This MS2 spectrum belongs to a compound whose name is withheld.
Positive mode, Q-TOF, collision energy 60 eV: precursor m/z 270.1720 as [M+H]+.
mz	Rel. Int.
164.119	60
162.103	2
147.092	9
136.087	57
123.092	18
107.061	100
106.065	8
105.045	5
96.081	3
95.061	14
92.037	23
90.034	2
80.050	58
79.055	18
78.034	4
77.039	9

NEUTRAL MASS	269.1640
FORMULA	C15H19N5
GROUPS	aniline nitrogen; pyridine; pyrimidine
SMILES	Cc1nc2c(c(NCc3ccc(N)nc3)n1)CCCC2
